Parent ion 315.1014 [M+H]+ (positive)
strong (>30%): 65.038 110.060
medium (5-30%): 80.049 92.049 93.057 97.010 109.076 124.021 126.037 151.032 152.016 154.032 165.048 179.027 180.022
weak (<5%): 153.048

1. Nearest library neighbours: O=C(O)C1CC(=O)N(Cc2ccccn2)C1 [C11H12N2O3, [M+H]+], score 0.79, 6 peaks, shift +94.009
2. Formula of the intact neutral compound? C14H14N6OS
3. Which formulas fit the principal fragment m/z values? 126.037 C6H8NS+, 109.076 C6H9N2+, 93.057 C6H7N+, 92.049 C6H6N+, 80.049 C5H6N+
4. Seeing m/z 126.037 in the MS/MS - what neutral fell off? C8H7N5O
5. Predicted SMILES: Cc1sc(-n2cnnn2)c(C(=O)NCc2ccccn2)c1C
6. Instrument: Orbitrap ID-X
7. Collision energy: NCE 60
